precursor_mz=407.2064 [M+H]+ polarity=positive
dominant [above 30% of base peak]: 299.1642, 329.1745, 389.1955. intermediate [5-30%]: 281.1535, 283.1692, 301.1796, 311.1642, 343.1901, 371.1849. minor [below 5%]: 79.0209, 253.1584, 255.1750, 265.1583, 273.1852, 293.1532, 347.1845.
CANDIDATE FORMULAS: C22H30O7 (-0.1 ppm), C18H35ClN4S2 (-0.1 ppm), C20H32F2O4S (+0.5 ppm); 49 CHNOPSFCl formulas within 5 ppm
FORMULA: C22H30O7
NP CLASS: Terpenoids / Diterpenoids
SMILES: C=C1C(=O)C23C(O)C1CCC2C12COC3(O)C(O)C1C(C)(C)CCC2OC(C)=O
NAME: Lasiokaurin
REPORTED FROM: Isodon longitubus, Isodon rugosus, Isodon rubescens and 9 more
INSTRUMENT: Orbitrap ID-X
COLLISION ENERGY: 15% (normalized)
